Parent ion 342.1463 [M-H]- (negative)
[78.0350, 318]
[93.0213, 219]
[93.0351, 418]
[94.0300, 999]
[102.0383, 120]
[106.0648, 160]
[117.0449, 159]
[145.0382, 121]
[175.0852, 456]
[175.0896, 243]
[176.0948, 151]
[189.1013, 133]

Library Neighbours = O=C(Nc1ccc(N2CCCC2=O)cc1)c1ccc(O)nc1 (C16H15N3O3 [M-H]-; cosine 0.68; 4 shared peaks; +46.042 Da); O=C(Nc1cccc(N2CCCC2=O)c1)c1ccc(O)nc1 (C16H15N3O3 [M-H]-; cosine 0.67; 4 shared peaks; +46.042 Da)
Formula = C18H21N3O4
Precursor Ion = C18H20N3O4-
Fragments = 175.0896 C10H11N2O-; 117.0449 C7H5N2-; 94.0300 C5H4NO-; 93.0351 C6H5O-; 78.0350 C5H4N-
Rdbe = 10
Smiles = O=C(O)C1C2CCN(C(=O)c3cccc(C(=O)N4CCCC4)n3)CC21
Name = rac-(1R,6S,7S)-3-[6-(pyrrolidine-1-carbonyl)pyridine-2-carbonyl]-3-azabicyclo[4.1.0]heptane-7-carboxylic acid
Instrument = Bruker timsTOF Pro 2
Collision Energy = 60 eV
Ccs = 183.7
